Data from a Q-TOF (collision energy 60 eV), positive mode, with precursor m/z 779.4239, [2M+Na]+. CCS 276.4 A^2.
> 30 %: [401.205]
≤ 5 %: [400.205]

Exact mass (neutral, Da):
378.2155
What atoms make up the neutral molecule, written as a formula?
C20H30N2O5
